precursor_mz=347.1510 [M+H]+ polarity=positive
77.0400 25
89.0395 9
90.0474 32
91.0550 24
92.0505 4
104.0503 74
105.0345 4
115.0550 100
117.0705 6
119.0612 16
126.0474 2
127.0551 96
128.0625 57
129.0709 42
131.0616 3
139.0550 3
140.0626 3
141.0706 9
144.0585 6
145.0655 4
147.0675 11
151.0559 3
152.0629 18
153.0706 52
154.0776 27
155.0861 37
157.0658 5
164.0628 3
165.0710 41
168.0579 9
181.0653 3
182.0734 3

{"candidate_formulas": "C14H23ClF4N2O (+0.6 ppm), C20H18N4O2 (+2.2 ppm), C14H25F3O4S (+3.3 ppm), C12H22N6O4S (+4.0 ppm); 73 CHNOPSFCl formulas within 10 ppm", "formula": "C20H18N4O2", "diagnostic_ions": "77.0400 = phenyl", "smiles": "OC(COc1cccc2ccccc12)Cn1nnc(-c2ccccc2)n1", "instrument": "Bruker timsTOF Pro 2", "collision_energy": "60 eV", "ccs": "172.6"}
